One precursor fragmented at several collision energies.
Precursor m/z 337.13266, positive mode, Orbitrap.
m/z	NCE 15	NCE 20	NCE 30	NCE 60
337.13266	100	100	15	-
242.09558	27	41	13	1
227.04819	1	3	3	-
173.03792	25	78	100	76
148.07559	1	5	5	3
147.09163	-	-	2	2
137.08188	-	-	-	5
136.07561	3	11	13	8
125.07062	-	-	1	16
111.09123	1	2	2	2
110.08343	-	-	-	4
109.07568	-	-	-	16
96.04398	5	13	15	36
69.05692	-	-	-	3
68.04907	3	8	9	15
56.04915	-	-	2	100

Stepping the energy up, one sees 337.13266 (C15H21N4O3S+) lose its lead to 56.04915 (C3H6N+).
ADDUCT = [M+H]+
FRAGMENTS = 242.09558 C10H16N3O2S+; 173.03792 C6H9N2O2S+; 136.07561 C8H10NO+; 109.07568 C6H9N2+; 96.04398 C5H6NO+; 68.04907 C4H6N+; 56.04915 C3H6N+
FORMULA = C15H20N4O3S
SMILES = Cc1nn(C)c(C)c1S(=O)(=O)N1CCC(Oc2ccccn2)C1
